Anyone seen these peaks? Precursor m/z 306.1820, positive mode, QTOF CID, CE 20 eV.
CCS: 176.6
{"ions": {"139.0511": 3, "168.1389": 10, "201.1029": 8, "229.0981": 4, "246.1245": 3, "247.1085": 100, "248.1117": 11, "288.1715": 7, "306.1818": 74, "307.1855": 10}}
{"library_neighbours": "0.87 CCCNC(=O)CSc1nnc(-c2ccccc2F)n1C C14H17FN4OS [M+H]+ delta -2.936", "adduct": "[M+H]+", "formula": "C16H23N3O3", "fragments": "288.1715 C16H22N3O2+; 247.1085 C13H15N2O3+; 229.0981 C13H13N2O2+; 201.1029 C12H13N2O+; 168.1389 C10H18NO+", "groups": "carboxylic acid, amide, pyridine", "smiles": "CC(C)NC(=O)C1CCCC(Nc2cccc(C(=O)O)n2)C1"}
